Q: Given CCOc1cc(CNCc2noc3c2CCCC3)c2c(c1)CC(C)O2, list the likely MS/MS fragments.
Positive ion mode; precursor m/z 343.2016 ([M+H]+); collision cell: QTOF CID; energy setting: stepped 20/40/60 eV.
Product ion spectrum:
	91.054|117 <C7H7+>
	105.070|31 <C8H9+>
	107.049|31 <C7H7O+>
	107.086|64 <C8H11+>
	115.054|72 <C9H7+>
	117.070|91 <C9H9+>
	135.081|348 <C9H11O+>
	145.065|40 <C10H9O+>
	148.052|21 <C9H8O2+>
	163.076|173 <C10H11O2+>
	191.107|999 <C12H15O2+>
CCS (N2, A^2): 191.6
